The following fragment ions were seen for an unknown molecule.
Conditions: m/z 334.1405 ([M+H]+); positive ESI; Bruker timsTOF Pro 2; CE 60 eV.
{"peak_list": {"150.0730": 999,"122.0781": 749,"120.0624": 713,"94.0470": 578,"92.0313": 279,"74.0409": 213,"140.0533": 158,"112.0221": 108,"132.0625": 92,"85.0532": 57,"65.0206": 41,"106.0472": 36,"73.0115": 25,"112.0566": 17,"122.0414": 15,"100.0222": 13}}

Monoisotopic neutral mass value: 333.1323
Which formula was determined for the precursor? C14H22F2N3O2S+
What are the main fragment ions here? 150.0730 C6H10F2NO+; 122.0781 C5H10F2N+; 120.0624 C5H8F2N+
Molecular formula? C14H21F2N3O2S
Q: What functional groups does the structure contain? amide, tertiary amine, morpholine, thiazole
Structure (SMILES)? CCC(NC(=O)C1COCCN1CC(F)F)c1nc(C)cs1
Identity: 4-(2,2-difluoroethyl)-N-[1-(4-methyl-1,3-thiazol-2-yl)propyl]morpholine-3-carboxamide
